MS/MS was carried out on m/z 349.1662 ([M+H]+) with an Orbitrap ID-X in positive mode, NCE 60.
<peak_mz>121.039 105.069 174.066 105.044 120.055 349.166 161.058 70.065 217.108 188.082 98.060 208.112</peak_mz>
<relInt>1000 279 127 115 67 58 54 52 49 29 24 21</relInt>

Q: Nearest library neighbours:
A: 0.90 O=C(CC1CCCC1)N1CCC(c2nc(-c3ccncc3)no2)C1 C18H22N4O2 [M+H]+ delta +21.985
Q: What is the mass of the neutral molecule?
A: 348.1586
Q: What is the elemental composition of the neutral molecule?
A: C20H20N4O2
Q: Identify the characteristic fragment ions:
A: 70.065 = pyrrolinium (proline/pyrrolidine immonium)
Q: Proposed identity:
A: 2-(2-METHYLPHENYL)-1-{3-[3-(PYRIDIN-4-YL)-1,2,4-OXADIAZOL-5-YL]PYRROLIDIN-1-YL}ETHAN-1-ONE
Q: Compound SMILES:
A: Cc1ccccc1CC(=O)N1CCC(c2nc(-c3ccncc3)no2)C1
